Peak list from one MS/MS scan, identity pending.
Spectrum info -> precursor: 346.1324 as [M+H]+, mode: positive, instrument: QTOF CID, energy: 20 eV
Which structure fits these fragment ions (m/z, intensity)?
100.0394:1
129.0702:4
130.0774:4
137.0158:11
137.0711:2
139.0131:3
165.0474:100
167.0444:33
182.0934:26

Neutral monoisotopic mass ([M+H]+): 346.1324 - 1.0073 = 345.1251 Da
The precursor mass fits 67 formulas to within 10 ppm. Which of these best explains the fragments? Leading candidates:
C13H17F2N5O4 +0.8 ppm, 100%
C18H20ClN3O2 +2.1 ppm, 100%
C16H19N5O2S -2.4 ppm, 100%
C17H20N3O3P +2.6 ppm, 100%
C16H16FN5O3 +4.1 ppm, 100%
Coverage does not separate C18H20ClN3O2 from C13H17F2N5O4; the formula is C18H20ClN3O2 (+2.1 ppm, RDBE 10).
Identify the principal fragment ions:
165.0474 C10H10Cl+, loss of C8H11N3O2
137.0158 C8H6Cl+, loss of C10H15N3O2
130.0774 C10H10+, loss of C8H11ClN3O2
129.0702 C10H9+, loss of C8H12ClN3O2
Pretty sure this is N-[1-(4-chlorophenyl)cyclobutyl]-3-(3-cyclopropyl-1,2,4-oxadiazol-5-yl)propanamide, C18H20ClN3O2, SMILES O=C(CCc1nc(C2CC2)no1)NC1(c2ccc(Cl)cc2)CCC1.
